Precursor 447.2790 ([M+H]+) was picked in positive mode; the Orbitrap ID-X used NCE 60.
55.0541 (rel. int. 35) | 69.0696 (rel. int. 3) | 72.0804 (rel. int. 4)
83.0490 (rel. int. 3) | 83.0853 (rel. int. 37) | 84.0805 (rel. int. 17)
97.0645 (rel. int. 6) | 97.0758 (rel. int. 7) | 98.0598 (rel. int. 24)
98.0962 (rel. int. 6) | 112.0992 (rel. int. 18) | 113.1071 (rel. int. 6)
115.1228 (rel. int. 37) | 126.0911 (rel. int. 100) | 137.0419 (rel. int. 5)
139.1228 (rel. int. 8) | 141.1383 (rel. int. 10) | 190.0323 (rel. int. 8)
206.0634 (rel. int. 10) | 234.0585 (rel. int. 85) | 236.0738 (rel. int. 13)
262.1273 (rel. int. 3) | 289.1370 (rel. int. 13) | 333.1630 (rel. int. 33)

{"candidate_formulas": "C16H40ClFN8OS (-0.2 ppm), C24H38N4O2S (+0.4 ppm), C21H42ClF3N2S (+1.8 ppm), C14H39FN10OS2 (-3.7 ppm); 42 CHNOPSFCl formulas within 5 ppm", "formula": "C24H38N4O2S", "diagnostic_ions": "84.0805 = tetrahydropyridinium (piperidine type)", "smiles": "CCN1CCN(CCNC(=O)C2CCc3sc(C(=O)N4CCC(C)CC4)cc3C2)CC1"}
